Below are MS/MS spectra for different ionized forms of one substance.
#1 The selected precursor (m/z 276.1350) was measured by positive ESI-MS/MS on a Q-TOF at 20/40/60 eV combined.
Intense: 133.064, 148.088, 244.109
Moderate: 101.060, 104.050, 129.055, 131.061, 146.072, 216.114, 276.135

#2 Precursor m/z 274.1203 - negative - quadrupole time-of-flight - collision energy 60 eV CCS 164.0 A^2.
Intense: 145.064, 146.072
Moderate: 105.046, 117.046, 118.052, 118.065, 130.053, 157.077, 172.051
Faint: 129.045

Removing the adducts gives 275.1277 from 276.1350 as [M+H]+; 275.1276 from 274.1203 as [M-H]-.
- Neutral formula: C14H17N3O3
- Base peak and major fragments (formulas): from the [M-H]- precursor, 172.051 C9H6N3O-; 146.072 C8H8N3-; 130.053 C5H8NO3-; 129.045 C8H5N2-; 117.046 C7H5N2-
- Enter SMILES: COC(=O)CCCC(=O)Nc1cc(C)c2cn[nH]c2c1
